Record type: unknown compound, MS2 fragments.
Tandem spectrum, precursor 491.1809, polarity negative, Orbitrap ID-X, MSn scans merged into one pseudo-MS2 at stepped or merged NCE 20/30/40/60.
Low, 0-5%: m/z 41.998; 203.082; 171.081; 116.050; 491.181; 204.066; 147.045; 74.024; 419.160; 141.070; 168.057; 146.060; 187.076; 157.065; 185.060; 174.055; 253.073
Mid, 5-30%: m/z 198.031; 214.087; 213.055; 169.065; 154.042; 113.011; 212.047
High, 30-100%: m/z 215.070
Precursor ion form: [M-H]-. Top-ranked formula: C27H28N2O7. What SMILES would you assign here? Cc1c(OCC(=O)NC(Cc2ccccc2)C(=O)NCCC(=O)O)ccc2c3c(c(=O)oc12)CCC3. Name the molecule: EiM07-17364.
